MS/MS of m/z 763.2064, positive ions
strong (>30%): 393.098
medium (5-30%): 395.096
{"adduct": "[2M+Na]+", "formula": "C20H19ClN2O3", "instrument": "Bruker timsTOF Pro 2", "collision_energy": "20/40/60 eV combined", "ccs": "264.5"}
